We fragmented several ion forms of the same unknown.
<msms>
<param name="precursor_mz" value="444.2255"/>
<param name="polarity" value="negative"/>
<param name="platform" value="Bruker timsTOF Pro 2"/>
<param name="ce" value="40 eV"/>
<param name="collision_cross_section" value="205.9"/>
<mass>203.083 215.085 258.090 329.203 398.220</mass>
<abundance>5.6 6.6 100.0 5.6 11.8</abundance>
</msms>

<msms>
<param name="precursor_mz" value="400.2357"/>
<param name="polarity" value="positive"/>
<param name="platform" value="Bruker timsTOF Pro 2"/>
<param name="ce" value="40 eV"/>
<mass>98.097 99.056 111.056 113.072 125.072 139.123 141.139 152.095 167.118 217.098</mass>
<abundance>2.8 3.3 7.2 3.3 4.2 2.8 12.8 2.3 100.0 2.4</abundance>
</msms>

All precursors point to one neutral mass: 399.2273 from 444.2255 as [M+HCOO]-; 399.2284 from 400.2357 as [M+H]+.
Top-ranked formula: C21H29N5O3
Annotated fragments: from the [M+H]+ precursor, 167.118 C9H15N2O+, 141.139 C8H17N2+, 113.072 C5H9N2O+, 111.056 C5H7N2O+, 99.056 C4H7N2O+
What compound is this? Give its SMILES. CN1C2CCC1CN(C(=O)NCc1ccc(C(=O)N3CCNC(=O)C3)cc1)CC2
